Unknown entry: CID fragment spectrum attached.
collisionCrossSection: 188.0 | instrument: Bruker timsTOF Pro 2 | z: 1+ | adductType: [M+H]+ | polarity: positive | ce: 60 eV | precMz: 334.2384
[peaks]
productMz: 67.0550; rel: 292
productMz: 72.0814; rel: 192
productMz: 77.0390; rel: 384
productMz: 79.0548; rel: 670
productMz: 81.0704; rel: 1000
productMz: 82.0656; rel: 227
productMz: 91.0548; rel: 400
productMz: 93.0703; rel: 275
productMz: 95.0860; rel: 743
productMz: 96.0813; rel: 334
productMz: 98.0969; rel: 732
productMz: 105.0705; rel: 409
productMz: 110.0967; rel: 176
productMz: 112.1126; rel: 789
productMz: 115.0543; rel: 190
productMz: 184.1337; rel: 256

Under [M+H]+, neutral M equals 334.2384 - 1.0073 = 333.2311 Da.
Of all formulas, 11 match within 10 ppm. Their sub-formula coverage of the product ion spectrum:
C13H31N7OS +0.1 ppm, 80%
C20H31NO3 +2.2 ppm, 100%
C18H28FN5 -5.3 ppm, 96%
C14H32N5O2P +5.3 ppm, 80%
C13H28FN7O2 +6.8 ppm, 80%
C18H28FN5 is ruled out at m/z 184.1337, a fragment that C20H31NO3 explains as C10H18NO2+.
Assigned: C20H31NO3; ppm error +2.2; rings + double bonds 6.
Subformula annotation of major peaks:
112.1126 C7H14N+, loss of C13H18O3
105.0705 C8H9+, loss of C12H23NO3
98.0969 C6H12N+, loss of C14H20O3
95.0860 C7H11+, loss of C13H21NO3
91.0548 C7H7+, loss of C13H25NO3; benzyl/tropylium
81.0704 C6H9+, loss of C14H23NO3
79.0548 C6H7+, loss of C14H25NO3
The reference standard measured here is 2-(1-{2-[3-methyl-4-(propan-2-yl)phenoxy]ethyl}azepan-4-yl)acetic acid, C20H31NO3, Cc1cc(OCCN2CCCC(CC(=O)O)CC2)ccc1C(C)C.
